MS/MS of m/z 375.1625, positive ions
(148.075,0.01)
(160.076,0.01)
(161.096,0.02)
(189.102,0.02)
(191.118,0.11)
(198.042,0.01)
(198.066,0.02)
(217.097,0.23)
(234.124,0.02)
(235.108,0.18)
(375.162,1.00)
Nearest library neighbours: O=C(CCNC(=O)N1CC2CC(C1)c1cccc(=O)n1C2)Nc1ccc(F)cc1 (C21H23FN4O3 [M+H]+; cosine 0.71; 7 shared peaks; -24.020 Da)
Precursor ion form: [M+H]+
Theoretical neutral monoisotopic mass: 374.1554
Formulas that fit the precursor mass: C19H20F2N4O2 (-0.6 ppm), C14H32ClN2O3PS (-2.0 ppm), C16H33Cl2O3P (+2.1 ppm), C16H29F3O2S2 (-2.4 ppm); 50 CHNOPSFCl formulas within 5 ppm
Based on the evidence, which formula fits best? C19H20F2N4O2
Which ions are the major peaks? 217.097 C12H13N2O2+, 191.118 C11H15N2O+
Write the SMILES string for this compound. CC(NC(=O)N1CC2CC(C1)c1cccc(=O)n1C2)c1c(F)cncc1F
MS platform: Orbitrap ID-X
Which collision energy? 20% (normalized)
